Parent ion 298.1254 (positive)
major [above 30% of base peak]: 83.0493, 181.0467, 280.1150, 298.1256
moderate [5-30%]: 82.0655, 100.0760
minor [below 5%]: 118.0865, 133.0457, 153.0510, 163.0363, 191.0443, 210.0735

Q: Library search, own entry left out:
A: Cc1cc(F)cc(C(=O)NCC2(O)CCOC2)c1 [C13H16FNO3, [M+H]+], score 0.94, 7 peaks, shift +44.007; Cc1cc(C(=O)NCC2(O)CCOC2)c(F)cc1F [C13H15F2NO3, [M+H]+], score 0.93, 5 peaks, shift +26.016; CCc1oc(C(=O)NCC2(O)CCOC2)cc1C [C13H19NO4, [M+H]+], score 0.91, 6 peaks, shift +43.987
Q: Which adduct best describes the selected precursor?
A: [M+H]+
Q: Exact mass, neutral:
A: 297.1176
Q: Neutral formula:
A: C15H17F2NO3
Q: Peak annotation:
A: 280.1150 C15H16F2NO2+, 210.0735 C11H10F2NO+, 181.0467 C10H7F2O+, 163.0363 C10H5F2+, 153.0510 C9H7F2+, 100.0760 C5H10NO+, 83.0493 C5H7O+, 82.0655 C5H8N+
Q: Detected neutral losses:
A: H2O (water) to 280.1150
Q: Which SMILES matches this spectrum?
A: O=C(NCC1(O)CCOC1)C1CC1c1ccc(F)c(F)c1
Q: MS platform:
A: Bruker timsTOF Pro 2
Q: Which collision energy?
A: 20 eV
Q: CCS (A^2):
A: 171.6
